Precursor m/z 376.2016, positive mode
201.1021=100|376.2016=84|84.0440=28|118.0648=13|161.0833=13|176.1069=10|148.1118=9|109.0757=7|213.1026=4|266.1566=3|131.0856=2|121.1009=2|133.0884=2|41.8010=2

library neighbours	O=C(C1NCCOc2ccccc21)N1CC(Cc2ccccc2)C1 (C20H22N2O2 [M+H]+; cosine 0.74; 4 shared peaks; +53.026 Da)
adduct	[M+H]+
formula	C23H25N3O2
groups	amide; benzene ring; pyrimidine
smiles	Cc1ccc(-c2nc(C)cc(OCC(=O)Nc3c(C)cc(C)cc3C)n2)cc1
instrument	Orbitrap ID-X
collision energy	merged NCE 20/45/60
